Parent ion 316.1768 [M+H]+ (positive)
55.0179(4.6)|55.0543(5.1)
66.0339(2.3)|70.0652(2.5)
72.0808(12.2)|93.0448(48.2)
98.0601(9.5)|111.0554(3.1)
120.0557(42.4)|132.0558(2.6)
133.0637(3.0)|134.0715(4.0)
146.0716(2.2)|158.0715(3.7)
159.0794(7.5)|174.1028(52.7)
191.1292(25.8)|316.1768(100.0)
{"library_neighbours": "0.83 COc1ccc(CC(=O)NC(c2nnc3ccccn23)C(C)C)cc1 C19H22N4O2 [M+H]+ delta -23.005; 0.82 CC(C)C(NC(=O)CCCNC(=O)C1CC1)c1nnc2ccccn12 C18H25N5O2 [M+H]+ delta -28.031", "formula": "C16H21N5O2", "fragments": "191.1292 C10H15N4+; 174.1028 C10H12N3+; 120.0557 C6H6N3+; 98.0601 C5H8NO+; 93.0448 C5H5N2+; 72.0808 C4H10N+; 55.0543 C4H7+; 55.0179 C3H3O+", "smiles": "CC(C)C(NC(=O)C1CCCC(=O)N1)c1nnc2ccccn12", "instrument": "Orbitrap ID-X", "collision_energy": "merged NCE 15/20/30/60"}
